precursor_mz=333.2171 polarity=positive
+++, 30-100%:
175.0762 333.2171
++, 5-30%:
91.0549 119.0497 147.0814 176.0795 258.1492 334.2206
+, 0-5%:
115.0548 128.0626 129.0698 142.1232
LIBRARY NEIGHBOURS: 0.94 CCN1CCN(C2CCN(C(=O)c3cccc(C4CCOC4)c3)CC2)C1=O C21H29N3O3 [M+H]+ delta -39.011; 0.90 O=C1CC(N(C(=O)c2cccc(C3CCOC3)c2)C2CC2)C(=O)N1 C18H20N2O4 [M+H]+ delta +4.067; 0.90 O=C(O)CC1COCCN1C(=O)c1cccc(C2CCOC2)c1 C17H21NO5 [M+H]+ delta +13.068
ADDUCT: [M+H]+
FORMULA: C19H28N2O3
DIAGNOSTIC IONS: 91.0549 = benzyl/tropylium
GROUPS: amide; alcohol; tertiary amine; benzene ring; pyrrolidine
SMILES: CC1C(N(C)CCO)CCN1C(=O)c1cccc(C2CCOC2)c1
INSTRUMENT: Bruker timsTOF Pro 2
COLLISION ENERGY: 20/40/60 eV combined
CCS: 179.3
